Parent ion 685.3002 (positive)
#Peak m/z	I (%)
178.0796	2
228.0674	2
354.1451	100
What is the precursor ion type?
[2M+Na]+
What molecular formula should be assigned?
C15H18FN7O
Main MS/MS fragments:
354.1451 C15H18FN7NaO+
Which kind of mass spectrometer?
Bruker timsTOF Pro 2
Energy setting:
stepped 20/40/60 eV
Collision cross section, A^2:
250.3
